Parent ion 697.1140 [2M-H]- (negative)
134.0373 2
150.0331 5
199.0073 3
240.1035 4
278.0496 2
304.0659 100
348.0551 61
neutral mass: 349.0620
formula: C16H15NO6S
fragments: 348.0551 C16H14NO6S-, 304.0659 C15H14NO4S-
groups: carboxylic acid; aniline nitrogen; sulfonamide; benzene ring
smiles: O=C(O)Cc1cccc(NS(=O)(=O)c2cccc3c2OCCO3)c1
instrument: Bruker timsTOF Pro 2
collision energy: stepped 20/40/60 eV
ccs: 238.1
